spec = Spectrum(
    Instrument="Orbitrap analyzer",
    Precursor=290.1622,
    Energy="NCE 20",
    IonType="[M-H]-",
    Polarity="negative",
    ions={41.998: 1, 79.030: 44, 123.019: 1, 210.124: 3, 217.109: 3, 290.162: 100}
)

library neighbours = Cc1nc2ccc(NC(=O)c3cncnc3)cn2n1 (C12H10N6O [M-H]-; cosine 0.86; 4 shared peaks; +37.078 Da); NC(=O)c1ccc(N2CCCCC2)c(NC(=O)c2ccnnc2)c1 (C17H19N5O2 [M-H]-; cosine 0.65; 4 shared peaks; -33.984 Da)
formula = C14H21N5O2
rdbe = 7
smiles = CN(C)C(=O)CN1CCC(NC(=O)c2ccnnc2)CC1
